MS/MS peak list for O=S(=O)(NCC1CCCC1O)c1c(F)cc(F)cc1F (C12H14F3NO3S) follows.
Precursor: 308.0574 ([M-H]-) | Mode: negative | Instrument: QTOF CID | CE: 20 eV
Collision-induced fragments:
strong (>30%): 288.051 [C12H12F2NO3S-]
medium (5-30%): 128.032 131.012 [C6H2F3-] 268.045 [C12H11FNO3S-] 308.058 [C12H13F3NO3S-]
weak (<5%): 129.018 189.978 [C6H2F2NO2S-] 191.994 [C6H4F2NO2S-]
CCS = 162.6
